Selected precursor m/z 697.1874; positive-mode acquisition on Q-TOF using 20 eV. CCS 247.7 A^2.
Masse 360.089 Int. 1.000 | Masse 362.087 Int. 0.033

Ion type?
[2M+Na]+
Chemical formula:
C16H17ClFN3O2
